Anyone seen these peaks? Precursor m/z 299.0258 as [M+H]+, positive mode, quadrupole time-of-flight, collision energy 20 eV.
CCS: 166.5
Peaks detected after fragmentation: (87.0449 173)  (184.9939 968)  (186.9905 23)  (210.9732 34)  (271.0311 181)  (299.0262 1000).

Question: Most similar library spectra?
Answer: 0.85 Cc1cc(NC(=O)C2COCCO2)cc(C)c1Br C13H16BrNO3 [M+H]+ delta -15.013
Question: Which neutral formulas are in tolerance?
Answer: C7H14ClF2O6P (+0.2 ppm), C11H8F5O2P (+1.1 ppm), C5H10F4N4O2S2 (+1.3 ppm), C12H11ClN2O3S (+2.1 ppm); 75 CHNOPSFCl formulas within 10 ppm
Question: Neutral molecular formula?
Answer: C12H11ClN2O3S
Question: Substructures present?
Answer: amide; benzene ring; thiazole; aryl chloride
Question: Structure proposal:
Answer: O=C(Nc1nc2cc(Cl)ccc2s1)C1COCCO1
